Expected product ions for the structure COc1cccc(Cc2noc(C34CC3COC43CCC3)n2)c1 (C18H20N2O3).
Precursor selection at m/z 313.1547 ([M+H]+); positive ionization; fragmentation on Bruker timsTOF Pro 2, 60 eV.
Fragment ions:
strong (>30%): 121.0653 91.0551 78.0468 77.0394
medium (5-30%): 148.0638 147.0682 146.0478 136.0760 132.0690 132.0454 120.0686 119.0608 118.0534 106.0420 104.0500 95.0499 81.0343 79.0551 67.0552 65.0394
CCS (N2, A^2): 170.8
